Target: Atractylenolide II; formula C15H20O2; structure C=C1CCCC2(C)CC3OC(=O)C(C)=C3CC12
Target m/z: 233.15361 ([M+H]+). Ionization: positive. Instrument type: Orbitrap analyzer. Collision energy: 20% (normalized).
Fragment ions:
above 30% of base peak: 151.07546 215.14345 233.15396. 5-30%: 177.09131 187.14835. below 5%: 81.06992 95.08556 133.10117 159.08063 159.11685.
